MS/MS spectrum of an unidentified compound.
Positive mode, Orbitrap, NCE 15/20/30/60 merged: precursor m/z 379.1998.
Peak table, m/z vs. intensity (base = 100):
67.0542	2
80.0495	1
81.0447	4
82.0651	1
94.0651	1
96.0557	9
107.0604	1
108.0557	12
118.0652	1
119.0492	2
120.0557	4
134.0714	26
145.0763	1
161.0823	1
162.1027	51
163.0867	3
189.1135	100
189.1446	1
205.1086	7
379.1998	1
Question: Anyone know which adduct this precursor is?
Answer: [M+H]+
Question: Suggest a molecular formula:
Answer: C19H22N8O
Question: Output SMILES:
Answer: Cc1ccc(-c2nnn(CC(=O)NC3CCCN(c4cccnn4)C3)n2)cc1
